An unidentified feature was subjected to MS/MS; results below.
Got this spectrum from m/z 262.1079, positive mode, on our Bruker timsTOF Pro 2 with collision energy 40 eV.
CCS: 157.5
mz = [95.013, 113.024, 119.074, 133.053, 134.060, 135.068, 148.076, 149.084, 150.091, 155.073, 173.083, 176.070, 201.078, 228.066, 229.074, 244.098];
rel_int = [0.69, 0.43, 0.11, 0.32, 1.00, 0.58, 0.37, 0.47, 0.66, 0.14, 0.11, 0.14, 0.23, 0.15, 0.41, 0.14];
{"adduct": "[M+H]+", "neutral_mass": "261.1001", "fragments": "229.074 C13H11NO3+, 150.091 C9H12NO+, 149.084 C9H11NO+, 148.076 C9H10NO+, 135.068 C8H9NO+, 134.060 C8H8NO+, 113.024 C5H5O3+, 95.013 C5H3O2+", "formula": "C14H15NO4", "groups": "carboxylic acid; amide; methoxy; benzene ring", "name": "1-(5-methoxy-2,3-dihydro-1H-indole-1-carbonyl)cyclopropane-1-carboxylic acid", "smiles": "COc1ccc2c(c1)CCN2C(=O)C1(C(=O)O)CC1"}
